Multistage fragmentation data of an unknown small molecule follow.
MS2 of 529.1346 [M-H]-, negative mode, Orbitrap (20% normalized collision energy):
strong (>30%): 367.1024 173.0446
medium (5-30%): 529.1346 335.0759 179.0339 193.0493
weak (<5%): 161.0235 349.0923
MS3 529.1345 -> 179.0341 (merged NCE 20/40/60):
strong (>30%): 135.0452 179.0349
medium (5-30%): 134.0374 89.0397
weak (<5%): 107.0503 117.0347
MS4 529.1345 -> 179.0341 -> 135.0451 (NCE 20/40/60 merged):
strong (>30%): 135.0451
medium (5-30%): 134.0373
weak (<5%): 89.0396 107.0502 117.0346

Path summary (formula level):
C26H25O12- -(C17H18O8)-> C9H7O4- -(CO2)-> C8H7O2-
1. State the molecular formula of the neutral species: C26H26O12
2. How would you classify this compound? Organic oxygen compounds > Organooxygen compounds
3. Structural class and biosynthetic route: Shikimates and Phenylpropanoids > Phenylpropanoids (C6-C3) > Cinnamic acids and derivatives
4. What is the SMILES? COc1cc(C=CC(=O)OC2CC(O)(C(=O)O)CC(O)C2OC(=O)C=Cc2ccc(O)c(O)c2)ccc1O
5. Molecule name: 4-Caffeoyl-5-feruloylquinic acid
